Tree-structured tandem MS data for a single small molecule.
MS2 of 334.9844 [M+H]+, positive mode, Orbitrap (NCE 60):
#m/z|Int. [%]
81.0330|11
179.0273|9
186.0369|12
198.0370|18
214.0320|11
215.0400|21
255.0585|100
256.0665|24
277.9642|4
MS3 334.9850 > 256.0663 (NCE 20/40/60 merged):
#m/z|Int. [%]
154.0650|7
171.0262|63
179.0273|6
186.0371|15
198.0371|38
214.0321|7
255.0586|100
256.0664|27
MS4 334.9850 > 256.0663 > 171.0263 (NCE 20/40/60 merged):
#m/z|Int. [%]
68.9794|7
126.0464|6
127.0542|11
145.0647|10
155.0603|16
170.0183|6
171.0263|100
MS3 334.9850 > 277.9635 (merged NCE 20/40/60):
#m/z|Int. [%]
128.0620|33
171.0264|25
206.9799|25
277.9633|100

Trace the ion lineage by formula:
C14H12BrN2OS+ -(Br)-> C14H12N2OS+
C14H12BrN2OS+ -(C2H3NO)-> C12H9BrNS+
What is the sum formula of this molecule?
C14H11BrN2OS
Structure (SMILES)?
Cc1sc2ncn(C)c(=O)c2c1-c1ccc(Br)cc1
